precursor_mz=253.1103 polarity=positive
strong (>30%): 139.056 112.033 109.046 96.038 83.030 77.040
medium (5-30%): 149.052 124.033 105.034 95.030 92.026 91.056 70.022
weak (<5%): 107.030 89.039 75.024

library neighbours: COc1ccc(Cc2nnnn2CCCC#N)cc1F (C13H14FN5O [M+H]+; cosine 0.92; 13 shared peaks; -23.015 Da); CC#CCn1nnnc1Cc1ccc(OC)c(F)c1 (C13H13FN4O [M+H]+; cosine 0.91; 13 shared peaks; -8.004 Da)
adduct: [M+H]+
neutral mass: 252.1023
formula: C11H13FN4O2
fragments: 139.056 C8H8FO+; 109.046 C7H6F+; 105.034 C7H5O+; 96.038 C6H5F+; 83.030 C5H4F+
smiles: COc1ccc(Cc2nnnn2CCO)cc1F
instrument: Bruker timsTOF Pro 2
collision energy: 60 eV
ccs: 158.7
